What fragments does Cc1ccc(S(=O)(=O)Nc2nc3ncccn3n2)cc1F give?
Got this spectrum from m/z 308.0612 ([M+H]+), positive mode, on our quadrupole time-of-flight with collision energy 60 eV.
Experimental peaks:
mz | I | Ion
80.0373 | 130 | 
83.0295 | 104 | 
95.0482 | 199 | 
97.0451 | 79 | C6H6F+
107.0481 | 74 | 
109.0451 | 158 | C7H6F+
135.0543 | 1000 | 
200.0619 | 85 | 
Ion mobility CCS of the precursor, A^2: 165.3
